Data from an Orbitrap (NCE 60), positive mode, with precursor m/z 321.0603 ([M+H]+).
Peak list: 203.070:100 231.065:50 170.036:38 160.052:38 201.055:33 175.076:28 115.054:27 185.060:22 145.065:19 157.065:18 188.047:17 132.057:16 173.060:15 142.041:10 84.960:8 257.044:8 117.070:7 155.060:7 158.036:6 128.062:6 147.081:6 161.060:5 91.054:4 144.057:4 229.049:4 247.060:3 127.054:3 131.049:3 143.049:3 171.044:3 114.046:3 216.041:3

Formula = C15H12O8
Groups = carboxylic acid, phenol, methoxy, benzene ring
Smiles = c1(C)cc(C(=O)O)oc(=O)c1-c1cc(OC)cc(O)c1C(=O)O
Name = alternarian acid
